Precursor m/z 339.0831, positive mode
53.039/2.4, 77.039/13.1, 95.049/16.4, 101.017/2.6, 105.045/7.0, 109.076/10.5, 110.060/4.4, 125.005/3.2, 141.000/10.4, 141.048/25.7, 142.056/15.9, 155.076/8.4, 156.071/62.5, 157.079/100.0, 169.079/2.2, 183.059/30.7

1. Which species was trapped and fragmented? [M+H]+
2. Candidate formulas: C15H18N2O3S2 (-0.2 ppm), C12H14ClF3N4O2 (+0.3 ppm), C9H17F3N2O6S (-0.4 ppm), C16H11FN6S (+2.5 ppm), C12H11FN6O5 (-4.9 ppm); 54 CHNOPSFCl formulas within 5 ppm
3. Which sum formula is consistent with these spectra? C15H18N2O3S2
4. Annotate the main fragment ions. 183.059 C8H11N2OS+, 157.079 C7H13N2S+, 156.071 C7H12N2S+, 142.056 C6H10N2S+, 141.048 C6H9N2S+
5. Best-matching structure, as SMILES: CC(C)(C)c1csc(NC(=O)CS(=O)(=O)c2ccccc2)n1
6. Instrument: Orbitrap ID-X
7. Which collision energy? NCE 60
